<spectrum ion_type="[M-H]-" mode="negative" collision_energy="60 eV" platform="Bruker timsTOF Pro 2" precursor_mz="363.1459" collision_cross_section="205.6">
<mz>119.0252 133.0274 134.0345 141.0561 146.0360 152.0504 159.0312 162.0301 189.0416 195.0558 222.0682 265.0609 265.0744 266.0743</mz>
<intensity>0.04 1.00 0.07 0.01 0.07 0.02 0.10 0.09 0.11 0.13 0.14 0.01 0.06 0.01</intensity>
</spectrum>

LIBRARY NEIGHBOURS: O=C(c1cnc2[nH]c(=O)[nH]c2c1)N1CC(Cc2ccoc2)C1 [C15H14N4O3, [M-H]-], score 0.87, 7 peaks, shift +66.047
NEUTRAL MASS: 364.1535
CANDIDATE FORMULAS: C20H20N4O3 (-1.0 ppm), C14H25ClF4N2O2 (-2.4 ppm), C18H27F3S2 (+7.0 ppm); 82 CHNOPSFCl formulas within 10 ppm
FORMULA: C20H20N4O3
SMILES: O=C(c1cnc2[nH]c(=O)[nH]c2c1)N1CC2(CCOCC2)C1c1ccccc1
NAME: 6-{1-phenyl-7-oxa-2-azaspiro[3.5]nonane-2-carbonyl}-1H,2H,3H-imidazo[4,5-b]pyridin-2-one
